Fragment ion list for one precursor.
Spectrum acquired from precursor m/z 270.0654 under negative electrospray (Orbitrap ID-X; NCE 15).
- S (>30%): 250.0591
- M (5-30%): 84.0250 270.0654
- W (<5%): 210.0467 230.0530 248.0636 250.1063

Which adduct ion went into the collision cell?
[M-H]-
Which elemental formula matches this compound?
C12H9F4N3
Structure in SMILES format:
Fc1ccc2ncnc(NC3CC3C(F)(F)F)c2c1
